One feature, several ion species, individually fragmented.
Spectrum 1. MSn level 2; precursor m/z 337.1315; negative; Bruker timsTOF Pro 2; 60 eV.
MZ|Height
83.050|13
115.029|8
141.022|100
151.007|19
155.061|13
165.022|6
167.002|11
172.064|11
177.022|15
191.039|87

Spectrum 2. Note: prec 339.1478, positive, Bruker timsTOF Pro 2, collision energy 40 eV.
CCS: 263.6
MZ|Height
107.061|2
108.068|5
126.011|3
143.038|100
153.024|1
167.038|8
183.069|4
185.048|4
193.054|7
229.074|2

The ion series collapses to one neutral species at 338.1388 from 337.1315 as [M-H]-, 338.1405 from 339.1478 as [M+H]+.
Q: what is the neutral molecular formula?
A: C17H23ClN2O3
Q: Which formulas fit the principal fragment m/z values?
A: from the [M+H]+ precursor, 193.054 C10H10ClN2+; 185.048 C8H10ClN2O+; 183.069 C9H12ClN2+; 167.038 C8H8ClN2+; 143.038 C6H8ClN2+
Q: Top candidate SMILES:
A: CCC(OC1CCCC1)C(=O)Nc1cc(Cl)ccc1NC(C)=O
Q: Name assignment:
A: N-(5-chloro-2-acetamidophenyl)-2-(cyclopentyloxy)butanamide
